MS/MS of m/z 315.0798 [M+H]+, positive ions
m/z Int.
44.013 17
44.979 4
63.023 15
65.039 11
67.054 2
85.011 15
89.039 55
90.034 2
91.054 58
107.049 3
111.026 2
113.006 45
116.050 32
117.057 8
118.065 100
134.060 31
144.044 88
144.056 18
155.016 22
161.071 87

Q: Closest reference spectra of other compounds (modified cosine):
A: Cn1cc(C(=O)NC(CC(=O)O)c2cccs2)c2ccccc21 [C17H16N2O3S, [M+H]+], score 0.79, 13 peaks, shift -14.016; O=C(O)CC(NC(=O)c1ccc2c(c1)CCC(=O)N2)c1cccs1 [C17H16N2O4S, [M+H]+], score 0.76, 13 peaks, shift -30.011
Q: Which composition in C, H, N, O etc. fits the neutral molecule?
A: C16H14N2O3S
Q: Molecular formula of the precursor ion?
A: C16H15N2O3S+
Q: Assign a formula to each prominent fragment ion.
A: 161.071 C9H9N2O+, 144.044 C9H6NO+, 118.065 C8H8N+
Q: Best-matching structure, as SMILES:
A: O=C(O)CC(NC(=O)c1ccc2cc[nH]c2c1)c1cccs1
Q: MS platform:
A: Orbitrap ID-X, MSn scans merged into one pseudo-MS2
Q: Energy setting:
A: merged NCE 15/20/40/60
